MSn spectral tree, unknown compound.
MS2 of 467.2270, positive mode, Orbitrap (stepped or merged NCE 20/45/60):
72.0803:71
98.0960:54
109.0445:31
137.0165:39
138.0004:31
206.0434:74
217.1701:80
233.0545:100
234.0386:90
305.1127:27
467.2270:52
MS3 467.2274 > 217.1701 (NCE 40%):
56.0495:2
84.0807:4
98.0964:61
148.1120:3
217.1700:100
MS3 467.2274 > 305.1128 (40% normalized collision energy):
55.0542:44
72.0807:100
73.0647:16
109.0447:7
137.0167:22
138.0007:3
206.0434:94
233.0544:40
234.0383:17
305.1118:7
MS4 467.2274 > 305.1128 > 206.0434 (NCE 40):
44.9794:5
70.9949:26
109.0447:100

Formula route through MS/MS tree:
C26H32FN4OS+ -(C12H11FN2OS)-> C14H21N2+
C26H32FN4OS+ -(C10H14N2)-> C16H18FN2OS+ -(C5H9NO)-> C11H9FNS+
Give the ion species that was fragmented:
[M+H]+
Which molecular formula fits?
C26H31FN4OS
Tentative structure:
c1ccccc1N1CCN(CCCCNC(=O)Cc2csc(Cc3ccc(F)cc3)n2)CC1
